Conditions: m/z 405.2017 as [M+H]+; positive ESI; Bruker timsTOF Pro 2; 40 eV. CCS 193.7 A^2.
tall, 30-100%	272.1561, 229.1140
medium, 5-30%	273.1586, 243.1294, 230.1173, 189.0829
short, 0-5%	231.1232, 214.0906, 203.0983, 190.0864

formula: C20H23F3N6
smiles: C1(C)(C)Cc2c(cnn2-c2ccccc2F)CN(Cc2ncnn2CC(F)F)C1
